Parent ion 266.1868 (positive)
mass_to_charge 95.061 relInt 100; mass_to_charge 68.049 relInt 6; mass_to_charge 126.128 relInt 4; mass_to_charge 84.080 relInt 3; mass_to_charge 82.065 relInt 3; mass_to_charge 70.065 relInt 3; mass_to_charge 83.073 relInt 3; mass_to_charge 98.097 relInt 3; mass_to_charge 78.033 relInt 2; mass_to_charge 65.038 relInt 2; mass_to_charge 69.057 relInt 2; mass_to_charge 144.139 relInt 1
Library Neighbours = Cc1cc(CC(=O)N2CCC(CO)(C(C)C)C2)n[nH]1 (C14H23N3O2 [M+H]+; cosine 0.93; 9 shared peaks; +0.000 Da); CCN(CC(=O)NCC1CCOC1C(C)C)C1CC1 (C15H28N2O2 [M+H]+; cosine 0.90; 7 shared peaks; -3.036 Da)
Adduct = [M+H]+
Neutral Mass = 265.1790
Candidate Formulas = C7H23N9S (-0.7 ppm), C14H23N3O2 (+1.9 ppm), C12H28NO3P (-4.4 ppm), C9H24ClN7 (+5.1 ppm); 7 CHNOPSFCl formulas within 10 ppm
Formula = C14H23N3O2
Rdbe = 5
Smiles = C(O)C1(CCC)CCN(C(=O)Cc2cc(C)[nH]n2)C1
Name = 1-[3-(hydroxymethyl)-3-propylpyrrolidin-1-yl]-2-(5-methyl-1H-pyrazol-3-yl)ethan-1-one
Instrument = Bruker timsTOF Pro 2
Collision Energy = 60 eV
Ccs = 164.3
